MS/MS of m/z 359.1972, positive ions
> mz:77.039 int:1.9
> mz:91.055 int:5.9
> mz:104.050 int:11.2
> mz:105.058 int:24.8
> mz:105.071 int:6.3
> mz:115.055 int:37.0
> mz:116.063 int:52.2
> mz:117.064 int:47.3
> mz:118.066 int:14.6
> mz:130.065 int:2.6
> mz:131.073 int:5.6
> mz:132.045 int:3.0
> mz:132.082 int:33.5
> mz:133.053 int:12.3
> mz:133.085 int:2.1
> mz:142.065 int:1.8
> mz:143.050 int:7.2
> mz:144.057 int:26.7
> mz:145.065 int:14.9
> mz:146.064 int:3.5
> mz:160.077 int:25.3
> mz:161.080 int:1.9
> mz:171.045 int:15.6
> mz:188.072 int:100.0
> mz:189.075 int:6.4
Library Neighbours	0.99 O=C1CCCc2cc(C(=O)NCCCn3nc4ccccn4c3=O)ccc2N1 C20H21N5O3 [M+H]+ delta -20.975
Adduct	[M+H]+
Formula	C20H26N2O4
Fragments	188.072 C11H10NO2+; 144.057 C10H8O+; 132.082 C9H10N+; 116.063 C9H8+; 115.055 C9H7+
Smiles	CC1CN(C(=O)c2ccc3c(c2)CCCC(=O)N3)CC2(CCOCC2)O1
Instrument	Bruker timsTOF Pro 2
Collision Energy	60 eV
Ccs	192.0
